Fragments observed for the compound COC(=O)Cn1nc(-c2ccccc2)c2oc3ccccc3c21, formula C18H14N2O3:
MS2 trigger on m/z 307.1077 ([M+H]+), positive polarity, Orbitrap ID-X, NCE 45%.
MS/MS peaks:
[91.0539 3; 104.0492 3; 116.0493 4; 118.0649 3; 144.0441 5; 148.0516 15; 176.0705 3; 191.0853 7; 220.0757 5; 246.0788 3; 247.0863 100; 307.1077 3]
